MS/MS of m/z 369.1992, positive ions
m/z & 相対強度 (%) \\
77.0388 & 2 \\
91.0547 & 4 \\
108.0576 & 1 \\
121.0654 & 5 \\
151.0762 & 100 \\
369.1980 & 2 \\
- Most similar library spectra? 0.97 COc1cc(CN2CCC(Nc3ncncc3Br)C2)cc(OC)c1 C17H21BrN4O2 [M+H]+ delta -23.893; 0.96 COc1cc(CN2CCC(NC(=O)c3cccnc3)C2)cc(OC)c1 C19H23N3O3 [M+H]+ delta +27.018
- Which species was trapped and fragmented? [M+H]+
- Suggest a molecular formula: C19H26F2N2O3
- Assign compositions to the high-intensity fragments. 91.0547 C7H7+
- Structure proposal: COc1cc(CN2CCC(NC(=O)C3CCC(F)(F)C3)C2)cc(OC)c1
- Instrument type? Bruker timsTOF Pro 2
- Energy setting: 40 eV
- CCS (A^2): 188.7
